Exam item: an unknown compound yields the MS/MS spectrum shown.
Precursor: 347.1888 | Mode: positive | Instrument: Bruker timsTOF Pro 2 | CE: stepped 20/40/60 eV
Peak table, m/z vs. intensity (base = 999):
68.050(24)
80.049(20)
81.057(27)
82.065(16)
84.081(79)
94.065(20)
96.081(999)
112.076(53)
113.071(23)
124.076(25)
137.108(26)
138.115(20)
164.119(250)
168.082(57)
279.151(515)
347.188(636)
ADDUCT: [M+H]+
NEUTRAL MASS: 346.1805
PRECURSOR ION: C18H24FN4O2+
FRAGMENTS: 279.151 C15H20FN2O2+; 164.119 C9H14N3+; 96.081 C6H10N+
FORMULA: C18H23FN4O2
RDBE: 9
GROUPS: amide; tertiary amine; benzene ring; pyrrolidine; pyrazole; aryl fluoride
SMILES: O=C(CN1CCCC1Cn1cccn1)NCCOc1ccc(F)cc1
NAME: N-[2-(4-fluorophenoxy)ethyl]-2-{2-[(1H-pyrazol-1-yl)methyl]pyrrolidin-1-yl}acetamide
